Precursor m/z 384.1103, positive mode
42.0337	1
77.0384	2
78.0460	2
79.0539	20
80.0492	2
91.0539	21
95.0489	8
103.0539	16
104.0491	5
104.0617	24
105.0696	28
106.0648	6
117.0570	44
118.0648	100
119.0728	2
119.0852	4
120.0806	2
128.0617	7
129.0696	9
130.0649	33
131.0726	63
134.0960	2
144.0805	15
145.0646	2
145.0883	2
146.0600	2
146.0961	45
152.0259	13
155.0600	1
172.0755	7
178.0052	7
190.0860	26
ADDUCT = [M+H]+
FORMULA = C20H18ClN3O3
SMILES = CC(NC(=O)c1cc2cc(Cl)ccc2[nH]1)c1cccc(N2CCOC2=O)c1
INSTRUMENT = Orbitrap ID-X
COLLISION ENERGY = NCE 60%
